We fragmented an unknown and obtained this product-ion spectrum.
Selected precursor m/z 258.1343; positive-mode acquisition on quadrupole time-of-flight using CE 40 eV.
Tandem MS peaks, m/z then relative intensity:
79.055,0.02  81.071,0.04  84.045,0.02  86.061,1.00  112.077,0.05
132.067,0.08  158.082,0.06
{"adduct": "[M+H]+", "formula": "C12H19NO5", "smiles": "CC(OCC1CC1)C(=O)N1CCOCC1C(=O)O"}
